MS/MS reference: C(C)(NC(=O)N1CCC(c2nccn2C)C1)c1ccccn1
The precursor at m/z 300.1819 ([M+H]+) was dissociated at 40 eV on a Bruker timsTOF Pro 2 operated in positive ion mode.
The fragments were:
78.0341:4[C5H4N+] 83.0612:4[C4H7N2+] 95.0609:7[C5H7N2+] 106.0655:100[C7H8N+] 121.0766:3[C7H9N2+] 123.0923:28[C7H11N2+] 135.0923:3[C8H11N2+] 149.0715:18[C8H9N2O+] 152.1190:48[C8H14N3+] 178.0985:3[C9H12N3O+]
CCS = 170.8
